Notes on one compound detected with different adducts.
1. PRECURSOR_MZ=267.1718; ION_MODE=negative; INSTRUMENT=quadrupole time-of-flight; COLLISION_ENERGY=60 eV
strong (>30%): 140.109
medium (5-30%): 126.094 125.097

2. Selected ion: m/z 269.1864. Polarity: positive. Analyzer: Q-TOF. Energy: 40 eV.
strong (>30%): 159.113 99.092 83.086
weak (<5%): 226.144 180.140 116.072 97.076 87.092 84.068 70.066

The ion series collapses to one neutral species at 268.1791 from 267.1718 as [M-H]-; 268.1791 from 269.1864 as [M+H]+.
Elemental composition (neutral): C14H24N2O3. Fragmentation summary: from the [M-H]- precursor, 140.109 C8H14NO-; 126.094 C7H12NO-; 125.097 C8H13O-. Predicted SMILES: O=C(O)CCN1CCN(C(=O)C2CCCCC2)CC1.
